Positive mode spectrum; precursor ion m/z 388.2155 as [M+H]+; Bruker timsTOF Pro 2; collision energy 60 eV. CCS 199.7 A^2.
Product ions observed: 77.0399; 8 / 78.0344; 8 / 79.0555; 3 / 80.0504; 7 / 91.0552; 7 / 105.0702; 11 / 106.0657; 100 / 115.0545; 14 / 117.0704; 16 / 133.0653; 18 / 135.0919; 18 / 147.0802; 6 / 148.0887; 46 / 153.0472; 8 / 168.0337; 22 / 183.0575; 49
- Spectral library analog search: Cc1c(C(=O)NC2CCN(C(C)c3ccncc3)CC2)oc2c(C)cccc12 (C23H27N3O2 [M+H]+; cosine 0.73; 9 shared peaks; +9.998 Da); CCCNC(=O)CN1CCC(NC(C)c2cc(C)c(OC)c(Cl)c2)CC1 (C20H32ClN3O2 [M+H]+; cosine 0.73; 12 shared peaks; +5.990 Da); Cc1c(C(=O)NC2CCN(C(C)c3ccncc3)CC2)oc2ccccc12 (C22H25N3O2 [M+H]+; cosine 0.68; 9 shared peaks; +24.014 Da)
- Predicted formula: C22H30ClN3O
- Note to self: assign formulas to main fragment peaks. 183.0575 C10H12ClO+, 135.0919 C8H11N2+, 133.0653 C9H9O+, 117.0704 C9H9+, 115.0545 C9H7+, 106.0657 C7H8N+, 105.0702 C8H9+, 77.0399 C6H5+
- Informative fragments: 91.0552 = benzyl/tropylium, 77.0399 = phenyl
- Moieties: methoxy; secondary amine; tertiary amine; benzene ring; pyridine; piperidine; aryl chloride
- Structure, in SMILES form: COc1c(C)cc(C(C)NC2CCN(CCc3ccncc3)CC2)cc1Cl
